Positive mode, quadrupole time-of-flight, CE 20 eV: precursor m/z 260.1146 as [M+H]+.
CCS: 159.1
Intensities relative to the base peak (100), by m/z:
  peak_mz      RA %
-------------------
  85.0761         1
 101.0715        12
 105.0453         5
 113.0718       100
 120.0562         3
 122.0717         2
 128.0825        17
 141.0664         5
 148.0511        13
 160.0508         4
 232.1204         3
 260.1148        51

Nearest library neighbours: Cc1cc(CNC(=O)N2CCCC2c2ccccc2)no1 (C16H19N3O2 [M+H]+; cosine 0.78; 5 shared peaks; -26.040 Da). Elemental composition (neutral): C12H13N5O2. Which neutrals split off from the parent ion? CO (carbon monoxide) to 232.1204. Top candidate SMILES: O=C1NCCCN1Cc1nc(-c2ccccn2)no1.
